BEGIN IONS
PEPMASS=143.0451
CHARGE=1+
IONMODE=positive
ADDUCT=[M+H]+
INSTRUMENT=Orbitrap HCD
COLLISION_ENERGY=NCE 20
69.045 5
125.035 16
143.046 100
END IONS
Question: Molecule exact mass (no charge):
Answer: 142.0378
Question: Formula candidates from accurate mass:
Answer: C5H6N2O3 (-0.1 ppm), C3H8F2N2S (+1.4 ppm)
Question: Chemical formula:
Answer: C5H6N2O3
Question: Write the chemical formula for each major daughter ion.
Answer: 125.035 C5H5N2O2+; 69.045 C3H5N2+
Question: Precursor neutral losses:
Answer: H2O (water) to 125.035
Question: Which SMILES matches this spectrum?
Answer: c1(=O)[nH]c(C(=O)O)cn1C
